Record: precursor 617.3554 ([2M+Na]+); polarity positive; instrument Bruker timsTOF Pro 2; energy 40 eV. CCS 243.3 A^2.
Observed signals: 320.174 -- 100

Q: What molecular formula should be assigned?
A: C18H23N3O
Q: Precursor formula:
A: C36H46N6NaO2+
